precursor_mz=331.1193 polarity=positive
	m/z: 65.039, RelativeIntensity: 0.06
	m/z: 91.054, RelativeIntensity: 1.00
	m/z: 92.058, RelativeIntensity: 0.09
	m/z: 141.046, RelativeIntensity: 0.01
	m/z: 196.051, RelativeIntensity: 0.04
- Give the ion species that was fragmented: [M+H]+
- Which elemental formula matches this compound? C19H14N4O2
- Any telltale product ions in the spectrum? 91.054 = benzyl/tropylium
- Unsaturation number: 15
- What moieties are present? amide; nitrile; benzene ring
- Can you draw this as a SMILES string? N#Cc1cnc(Oc2cccc(C(=O)NCc3ccccc3)c2)cn1
- MS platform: Bruker timsTOF Pro 2
- Collision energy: 60 eV
- Collision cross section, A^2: 187.9
